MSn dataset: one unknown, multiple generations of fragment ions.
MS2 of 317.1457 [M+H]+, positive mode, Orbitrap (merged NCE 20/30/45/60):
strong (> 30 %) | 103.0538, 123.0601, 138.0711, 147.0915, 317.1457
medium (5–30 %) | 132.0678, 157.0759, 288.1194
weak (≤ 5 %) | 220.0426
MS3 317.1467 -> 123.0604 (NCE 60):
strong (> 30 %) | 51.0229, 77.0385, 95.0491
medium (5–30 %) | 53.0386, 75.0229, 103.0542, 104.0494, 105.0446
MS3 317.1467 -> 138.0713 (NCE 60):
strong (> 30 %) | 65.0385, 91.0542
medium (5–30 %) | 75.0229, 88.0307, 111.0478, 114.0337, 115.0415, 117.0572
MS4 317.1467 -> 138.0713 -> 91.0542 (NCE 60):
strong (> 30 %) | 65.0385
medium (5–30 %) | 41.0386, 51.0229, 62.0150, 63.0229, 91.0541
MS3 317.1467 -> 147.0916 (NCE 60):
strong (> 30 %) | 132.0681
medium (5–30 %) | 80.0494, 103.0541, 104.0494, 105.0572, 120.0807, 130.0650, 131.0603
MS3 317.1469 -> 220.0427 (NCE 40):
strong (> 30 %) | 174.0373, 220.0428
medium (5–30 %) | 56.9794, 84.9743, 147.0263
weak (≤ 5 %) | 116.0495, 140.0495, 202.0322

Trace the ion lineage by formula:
C18H19F2N2O+ -(C10H11FN2O)-> C8H8F+
C18H19F2N2O+ -(C10H10FNO)-> C8H9FN+ -(CH2FN)-> C7H7+
C18H19F2N2O+ -(C9H8F2O)-> C9H11N2+
Chemical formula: C18H18F2N2O. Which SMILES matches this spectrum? CC(C(=O)Nc1ccc2c(c1F)CCNC2)c1ccccc1F.
